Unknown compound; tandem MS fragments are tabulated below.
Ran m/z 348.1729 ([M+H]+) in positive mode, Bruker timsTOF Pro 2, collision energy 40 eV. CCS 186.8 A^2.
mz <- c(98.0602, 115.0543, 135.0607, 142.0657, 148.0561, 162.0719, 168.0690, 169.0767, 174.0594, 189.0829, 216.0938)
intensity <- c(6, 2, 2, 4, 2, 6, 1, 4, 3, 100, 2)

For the [M+H]+ case the neutral comes to 348.1729 - 1.0073 = 347.1656 Da.
Taking C18H22FN3O3 from the 51 candidates at 10 ppm (+3.2 ppm error, RDBE 9).
Sub-formulas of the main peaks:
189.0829 C11H10FN2+, loss of C7H13NO3
162.0719 C10H9FN+, loss of C8H14N2O3
98.0602 C5H8NO+, loss of C13H15FN2O2
These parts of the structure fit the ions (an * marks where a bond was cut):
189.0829 *C(C)c1ccc(-n2cccn2)c(F)c1
Pretty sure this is N-[(1R)-1-[3-fluoro-4-(1H-pyrazol-1-yl)phenyl]ethyl]-4-methoxyoxane-4-carboxamide, C18H22FN3O3, SMILES COC1(C(=O)NC(C)c2ccc(-n3cccn3)c(F)c2)CCOCC1.
